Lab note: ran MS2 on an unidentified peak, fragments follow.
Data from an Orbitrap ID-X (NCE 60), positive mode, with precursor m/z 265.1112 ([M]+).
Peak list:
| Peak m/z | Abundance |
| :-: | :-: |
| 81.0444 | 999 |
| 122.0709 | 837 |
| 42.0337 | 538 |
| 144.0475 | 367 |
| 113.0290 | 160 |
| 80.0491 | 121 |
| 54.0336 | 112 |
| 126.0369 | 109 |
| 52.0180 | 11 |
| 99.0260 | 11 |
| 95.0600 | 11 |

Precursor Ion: C12H17N4OS+
Fragments: 144.0475 C6H10NOS+, 122.0709 C6H8N3+, 113.0290 C5H7NS+
Formula: C12H17N4OS+
Np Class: Alkaloids / Nicotinic acid alkaloids
Groups: alcohol; aniline nitrogen; thiazole; pyrimidine
Smiles: Cc1ncc(C[n+]2csc(CCO)c2C)c(N)n1
Name: thiamine
